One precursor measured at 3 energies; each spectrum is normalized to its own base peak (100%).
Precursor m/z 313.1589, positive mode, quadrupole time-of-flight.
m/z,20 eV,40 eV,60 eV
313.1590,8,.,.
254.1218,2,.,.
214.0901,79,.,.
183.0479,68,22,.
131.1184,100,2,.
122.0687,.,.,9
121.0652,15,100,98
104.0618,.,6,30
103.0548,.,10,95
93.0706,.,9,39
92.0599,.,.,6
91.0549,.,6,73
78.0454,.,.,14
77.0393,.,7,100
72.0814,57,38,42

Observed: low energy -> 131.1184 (C6H15N2O+) base peak; high energy -> 77.0393 (C6H5+) base peak.
{"adduct": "[M+H]+", "fragments": "214.0901 C10H16NO2S+, 183.0479 C9H11O2S+, 131.1184 C6H15N2O+, 121.0652 C8H9O+, 103.0548 C8H7+, 91.0549 C7H7+, 77.0393 C6H5+, 72.0814 C4H10N+", "formula": "C15H24N2O3S", "smiles": "CCCC(N)C(=O)N(C)C(C)c1ccc(S(C)(=O)=O)cc1"}
